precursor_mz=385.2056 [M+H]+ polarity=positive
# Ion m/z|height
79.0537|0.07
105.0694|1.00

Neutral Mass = 384.1984
Formula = C21H28N4OS
Fragments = 105.0694 C8H9+, 79.0537 C6H7+
Smiles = Cc1ccc(CN(Cc2cc(=O)n3nc(C(C)C)sc3n2)CC(C)C)cc1
Instrument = Orbitrap ID-X
Collision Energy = NCE 60
